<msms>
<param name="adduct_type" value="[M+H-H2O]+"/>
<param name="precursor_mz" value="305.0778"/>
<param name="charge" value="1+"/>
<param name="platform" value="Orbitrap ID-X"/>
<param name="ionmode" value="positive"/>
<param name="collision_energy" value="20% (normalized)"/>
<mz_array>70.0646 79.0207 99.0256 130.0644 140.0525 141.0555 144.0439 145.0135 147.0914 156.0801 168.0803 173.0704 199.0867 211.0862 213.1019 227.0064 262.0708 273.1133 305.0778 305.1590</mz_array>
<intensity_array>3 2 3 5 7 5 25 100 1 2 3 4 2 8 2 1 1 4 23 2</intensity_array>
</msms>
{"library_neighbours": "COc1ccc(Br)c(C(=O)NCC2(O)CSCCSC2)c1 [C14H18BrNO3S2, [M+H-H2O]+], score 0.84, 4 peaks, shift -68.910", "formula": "C15H18N2O2S2", "groups": "amide; alcohol; thioether; benzene ring; indole", "smiles": "c12ccccc1cc(C(=O)NCC1(O)CSCCSC1)[nH]2"}
